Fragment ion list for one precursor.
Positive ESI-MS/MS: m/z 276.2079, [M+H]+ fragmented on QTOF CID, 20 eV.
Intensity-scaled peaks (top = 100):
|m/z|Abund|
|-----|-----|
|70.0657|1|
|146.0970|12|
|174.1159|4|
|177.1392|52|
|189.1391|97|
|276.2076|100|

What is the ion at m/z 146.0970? C10H12N+. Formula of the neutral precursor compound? C16H25N3O. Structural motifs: amide, tertiary amine, aniline nitrogen, benzene ring, piperazine. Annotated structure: C1CN(C)CCN1c1ccccc1CNC(=O)CCC. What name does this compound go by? N-{[2-(4-methylpiperazin-1-yl)phenyl]methyl}butanamide.
